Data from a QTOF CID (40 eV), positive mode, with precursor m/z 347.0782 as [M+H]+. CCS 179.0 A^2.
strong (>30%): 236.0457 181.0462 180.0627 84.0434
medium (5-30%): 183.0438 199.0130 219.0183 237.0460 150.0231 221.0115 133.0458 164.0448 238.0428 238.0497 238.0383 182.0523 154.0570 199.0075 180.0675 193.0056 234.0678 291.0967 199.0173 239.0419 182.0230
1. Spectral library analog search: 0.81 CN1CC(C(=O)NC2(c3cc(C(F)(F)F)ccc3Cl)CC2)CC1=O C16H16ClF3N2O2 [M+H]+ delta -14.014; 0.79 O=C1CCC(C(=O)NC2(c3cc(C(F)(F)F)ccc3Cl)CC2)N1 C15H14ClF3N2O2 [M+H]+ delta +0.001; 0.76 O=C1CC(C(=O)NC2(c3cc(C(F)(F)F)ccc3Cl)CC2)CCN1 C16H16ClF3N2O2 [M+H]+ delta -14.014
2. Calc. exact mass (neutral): 346.0696
3. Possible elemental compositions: C12H20F2O5S2 (-3.2 ppm), C8H17ClFN6O4P (-3.5 ppm), C15H14ClF3N2O2 (+3.9 ppm), C7H15F5N4O4S (-7.2 ppm); 112 CHNOPSFCl formulas within 10 ppm
4. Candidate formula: C15H14ClF3N2O2
5. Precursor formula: C15H15ClF3N2O2+
6. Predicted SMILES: O=C1CC(C(=O)NC2(c3cc(C(F)(F)F)ccc3Cl)CC2)CN1
